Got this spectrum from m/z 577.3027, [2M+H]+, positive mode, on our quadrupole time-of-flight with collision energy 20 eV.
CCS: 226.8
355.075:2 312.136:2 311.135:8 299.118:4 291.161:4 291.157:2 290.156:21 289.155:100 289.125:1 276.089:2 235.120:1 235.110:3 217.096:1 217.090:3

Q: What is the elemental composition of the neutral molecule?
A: C16H20N2O3
Q: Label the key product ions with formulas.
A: 289.155 C16H21N2O3+
Q: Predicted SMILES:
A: CC1CN(C(=O)COCC2CC2)c2ccccc2C(=O)N1
